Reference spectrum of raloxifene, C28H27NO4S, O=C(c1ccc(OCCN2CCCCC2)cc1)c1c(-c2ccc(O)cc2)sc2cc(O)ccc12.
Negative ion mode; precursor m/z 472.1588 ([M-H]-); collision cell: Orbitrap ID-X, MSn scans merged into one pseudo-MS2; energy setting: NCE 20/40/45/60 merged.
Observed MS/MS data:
-----
mz:183.027 ab:27
mz:211.022 ab:43
mz:212.029 ab:30
mz:238.009 ab:21
mz:239.016 ab:100
mz:240.024 ab:43
mz:241.032 ab:76
mz:266.003 ab:17
mz:267.011 ab:42
mz:360.045 ab:83
mz:361.053 ab:33
mz:472.157 ab:17
-----
